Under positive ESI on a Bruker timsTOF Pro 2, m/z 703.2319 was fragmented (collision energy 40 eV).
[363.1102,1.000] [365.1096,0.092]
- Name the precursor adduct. [2M+Na]+
- What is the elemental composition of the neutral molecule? C14H20N4O4S
